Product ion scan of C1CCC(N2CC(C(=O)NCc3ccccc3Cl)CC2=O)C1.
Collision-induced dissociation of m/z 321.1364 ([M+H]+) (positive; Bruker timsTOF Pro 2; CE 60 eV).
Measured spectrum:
strong (>30%): 125.0158 [C7H6Cl+]
medium (5-30%): 89.0386 [C7H5+] 98.9996
weak (<5%): 69.0703 [C5H9+] 84.0443 [C4H6NO+] 98.0964 [C6H12N+] 155.0853
CCS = 175.1
